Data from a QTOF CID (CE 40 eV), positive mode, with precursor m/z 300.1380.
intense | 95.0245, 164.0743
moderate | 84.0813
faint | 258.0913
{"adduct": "[M+H]+", "neutral_mass": "299.1304", "formula": "C13H21N3O3S", "fragments": "164.0743 C6H14NO2S+; 95.0245 C4H3N2O+; 84.0813 C5H10N+", "groups": "amide; sulfone; pyrrolidine; pyrazole", "smiles": "CC(C)n1nccc1C(=O)N1CCC(CS(C)(=O)=O)C1", "name": "5-[3-(methanesulfonylmethyl)pyrrolidine-1-carbonyl]-1-(propan-2-yl)-1H-pyrazole"}
